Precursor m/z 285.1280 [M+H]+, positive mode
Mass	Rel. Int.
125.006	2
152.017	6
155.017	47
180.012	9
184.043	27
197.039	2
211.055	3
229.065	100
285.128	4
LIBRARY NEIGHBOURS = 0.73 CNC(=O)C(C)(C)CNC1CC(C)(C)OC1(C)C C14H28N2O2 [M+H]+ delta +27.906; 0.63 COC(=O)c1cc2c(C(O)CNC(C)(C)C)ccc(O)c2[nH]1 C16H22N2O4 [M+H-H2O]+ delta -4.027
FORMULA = C13H20N2O3S
PRECURSOR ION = C13H21N2O3S+
FRAGMENTS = 229.065 C9H13N2O3S+, 184.043 C8H10NO2S+, 155.017 C7H7O2S+
GROUPS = ester; amide; methoxy; tertiary amine; thiophene
SMILES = COC(=O)c1sccc1CN(CC(N)=O)C(C)(C)C
INSTRUMENT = Bruker timsTOF Pro 2
COLLISION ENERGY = 20 eV
CCS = 159.2
